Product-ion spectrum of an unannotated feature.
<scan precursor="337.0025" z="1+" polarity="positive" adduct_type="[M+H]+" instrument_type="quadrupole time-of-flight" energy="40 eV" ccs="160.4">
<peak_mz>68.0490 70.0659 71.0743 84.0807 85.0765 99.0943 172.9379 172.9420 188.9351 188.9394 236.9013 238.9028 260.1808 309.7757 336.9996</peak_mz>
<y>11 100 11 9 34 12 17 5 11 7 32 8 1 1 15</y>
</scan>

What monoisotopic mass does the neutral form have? 335.9943. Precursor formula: C11H15BrFN2O2S+. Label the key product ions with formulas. 236.9013 C6H3BrFO2S+, 85.0765 C4H9N2+, 71.0743 C4H9N+, 70.0659 C4H8N+, 68.0490 C4H6N+. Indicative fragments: 70.0659 = pyrrolinium (proline/pyrrolidine immonium). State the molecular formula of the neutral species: C11H14BrFN2O2S. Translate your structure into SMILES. CN(C1CCNC1)S(=O)(=O)c1ccc(F)cc1Br.
